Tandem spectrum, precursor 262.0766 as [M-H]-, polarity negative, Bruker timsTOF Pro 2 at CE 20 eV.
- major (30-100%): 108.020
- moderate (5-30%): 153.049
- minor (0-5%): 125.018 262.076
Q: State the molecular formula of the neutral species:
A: C11H13N5OS
Q: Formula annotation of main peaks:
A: 153.049 C7H9N2S-, 108.020 C4H2N3O-
Q: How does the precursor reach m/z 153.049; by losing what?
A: C4H3N3O
Q: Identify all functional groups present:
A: urea, pyrazole, thiazole
Q: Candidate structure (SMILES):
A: O=C(Nc1cc[nH]n1)Nc1nc(C2CCC2)cs1
